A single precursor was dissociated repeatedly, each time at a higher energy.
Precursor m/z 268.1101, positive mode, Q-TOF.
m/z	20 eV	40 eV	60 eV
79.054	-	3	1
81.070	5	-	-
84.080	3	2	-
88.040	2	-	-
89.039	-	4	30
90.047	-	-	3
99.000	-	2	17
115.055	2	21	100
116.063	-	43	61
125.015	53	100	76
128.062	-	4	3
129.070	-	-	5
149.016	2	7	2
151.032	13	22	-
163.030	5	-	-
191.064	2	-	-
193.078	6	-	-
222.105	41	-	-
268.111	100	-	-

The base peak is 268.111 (C14H19ClNO2+) when the collision energy is low and 115.055 (C9H7+) when it is high.
1. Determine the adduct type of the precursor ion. [M+H]+
2. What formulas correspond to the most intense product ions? 222.105 C13H17ClN+; 151.032 C9H8Cl+; 125.015 C7H6Cl+; 116.063 C9H8+; 115.055 C9H7+; 89.039 C7H5+
3. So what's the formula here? C14H18ClNO2
4. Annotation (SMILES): O=C(O)CN1CCCCCC1c1ccc(Cl)cc1
